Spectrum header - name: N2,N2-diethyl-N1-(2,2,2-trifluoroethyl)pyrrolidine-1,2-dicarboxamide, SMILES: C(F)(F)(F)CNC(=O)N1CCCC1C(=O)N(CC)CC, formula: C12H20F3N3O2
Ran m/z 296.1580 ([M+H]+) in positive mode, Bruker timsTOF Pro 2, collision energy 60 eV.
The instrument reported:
**over 30%** 70.0665
**5 to 30%** 74.0978	100.0768	106.0105
**up to 5%** 72.0461	109.0775	126.0173
